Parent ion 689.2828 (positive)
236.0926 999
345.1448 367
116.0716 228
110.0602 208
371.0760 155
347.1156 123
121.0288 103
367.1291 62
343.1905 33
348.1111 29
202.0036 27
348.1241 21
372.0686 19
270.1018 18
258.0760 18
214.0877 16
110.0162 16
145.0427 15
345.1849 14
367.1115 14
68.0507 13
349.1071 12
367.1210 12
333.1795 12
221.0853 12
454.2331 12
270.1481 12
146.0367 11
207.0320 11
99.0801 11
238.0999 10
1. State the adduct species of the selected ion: [2M+H]+
2. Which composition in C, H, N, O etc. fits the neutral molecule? C18H20N2O5
3. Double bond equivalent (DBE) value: 10
4. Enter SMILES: Cc1noc(C)c1COc1ccccc1C(=O)N1CCC(C(=O)O)C1
5. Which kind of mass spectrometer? Bruker timsTOF Pro 2
6. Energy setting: 20/40/60 eV combined
7. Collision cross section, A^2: 245.6
